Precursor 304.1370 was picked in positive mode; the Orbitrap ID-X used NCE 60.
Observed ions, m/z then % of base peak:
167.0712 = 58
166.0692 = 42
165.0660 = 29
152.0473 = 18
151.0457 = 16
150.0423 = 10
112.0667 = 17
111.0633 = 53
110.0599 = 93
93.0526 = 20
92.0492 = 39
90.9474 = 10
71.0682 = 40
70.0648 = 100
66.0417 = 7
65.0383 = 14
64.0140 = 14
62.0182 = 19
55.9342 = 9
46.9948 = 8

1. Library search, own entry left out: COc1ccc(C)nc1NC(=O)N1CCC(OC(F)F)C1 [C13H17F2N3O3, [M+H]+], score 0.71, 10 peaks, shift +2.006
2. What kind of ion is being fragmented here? [M+Na]+
3. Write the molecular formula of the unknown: C12H19N5O3
4. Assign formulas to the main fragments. 110.0599 C6H8NO+, 92.0492 C6H6N+, 70.0648 C4H8N+, 65.0383 C5H5+
5. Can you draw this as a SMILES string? CC(C)(C)n1nnc(C(=O)N2CCCCC2C(=O)O)n1
